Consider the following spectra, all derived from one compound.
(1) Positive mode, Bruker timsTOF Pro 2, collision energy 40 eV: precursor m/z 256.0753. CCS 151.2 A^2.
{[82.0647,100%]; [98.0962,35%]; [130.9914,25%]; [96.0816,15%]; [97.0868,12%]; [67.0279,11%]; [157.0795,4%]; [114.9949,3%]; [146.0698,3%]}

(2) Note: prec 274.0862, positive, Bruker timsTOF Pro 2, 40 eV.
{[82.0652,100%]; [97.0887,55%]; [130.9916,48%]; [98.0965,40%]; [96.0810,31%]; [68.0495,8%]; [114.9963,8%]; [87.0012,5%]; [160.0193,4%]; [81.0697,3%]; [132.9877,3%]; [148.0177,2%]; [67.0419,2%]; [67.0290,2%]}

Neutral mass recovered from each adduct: 273.0786 from 256.0753 as [M+H-H2O]+; 273.0789 from 274.0862 as [M+H]+.
Formula	C10H15N3O4S
Fragments	from the [M+H]+ precursor, 130.9916 C3H3N2O2S+, 98.0965 C6H12N+, 97.0887 C6H11N+, 96.0810 C6H10N+, 82.0652 C5H8N+
Name	3-ethyl-1-(1H-imidazole-4-sulfonyl)pyrrolidine-3-carboxylic acid
Smiles	CCC1(C(=O)O)CCN(S(=O)(=O)c2cnc[nH]2)C1
